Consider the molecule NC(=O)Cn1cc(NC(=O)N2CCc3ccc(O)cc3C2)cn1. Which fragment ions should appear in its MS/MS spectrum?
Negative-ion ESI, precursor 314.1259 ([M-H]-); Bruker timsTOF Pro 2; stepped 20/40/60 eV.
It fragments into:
119.0508 16
148.0765 100
165.0420 60
314.1267 58
Ion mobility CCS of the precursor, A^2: 191.1
